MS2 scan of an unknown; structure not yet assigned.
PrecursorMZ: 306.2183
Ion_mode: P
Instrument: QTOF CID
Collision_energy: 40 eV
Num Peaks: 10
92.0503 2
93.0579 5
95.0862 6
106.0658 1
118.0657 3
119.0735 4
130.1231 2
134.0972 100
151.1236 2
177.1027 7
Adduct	[M+H]+
Formula	C17H27N3O2
Smiles	CC(C)C(NC(=O)NC1CCCCC1CO)c1ccccn1
